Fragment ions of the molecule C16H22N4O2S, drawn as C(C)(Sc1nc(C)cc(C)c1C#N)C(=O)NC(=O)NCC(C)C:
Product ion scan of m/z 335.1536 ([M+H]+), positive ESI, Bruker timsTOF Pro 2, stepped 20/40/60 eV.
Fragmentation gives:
INTENSE (>30%)	219.0593 [C11H11N2OS+]
MODERATE (5-30%)	335.1545 [C16H23N4O2S+]; 221.0562; 204.0354 [C10H8N2OS+]
FAINT (<5%)	191.0642 [C10H11N2S+]; 176.0471; 164.0530 [C9H10NS+]; 262.0651 [C12H12N3O2S+]
Collision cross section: 186.5
